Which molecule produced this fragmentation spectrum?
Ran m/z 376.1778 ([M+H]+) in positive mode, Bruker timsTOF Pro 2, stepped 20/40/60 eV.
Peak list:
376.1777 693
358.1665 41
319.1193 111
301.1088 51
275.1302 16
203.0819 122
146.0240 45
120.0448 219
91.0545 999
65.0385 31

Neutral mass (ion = [M+H]+): 376.1778 - 1.0073 = 375.1705 Da.
Formula: C21H21N5O2, +2.7 ppm, RDBE 14 (one of 72 candidates at 10 ppm).
Interpreting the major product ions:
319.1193 C18H15N4O2+, loss of C3H7N
301.1088 C18H13N4O+, loss of C3H9NO
203.0819 C11H11N2O2+, loss of C10H11N3
120.0448 C7H6NO+, loss of C14H16N4O
91.0545 C7H7+, loss of C14H15N5O2; benzyl/tropylium
Substructure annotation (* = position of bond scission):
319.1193 *C(=O)Nc1ccc(C(=O)Nc2ccn(Cc3ccccc3)n2)cc1
203.0819 *C(=O)c1ccc(NC(=O)NC2CC2)cc1
91.0545 *Cc1ccccc1
Best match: N-(1-benzyl-1H-pyrazol-3-yl)-4-[(cyclopropylcarbamoyl)amino]benzamide (C21H21N5O2), SMILES c1cc(NC(=O)c2ccc(NC(=O)NC3CC3)cc2)nn1Cc1ccccc1
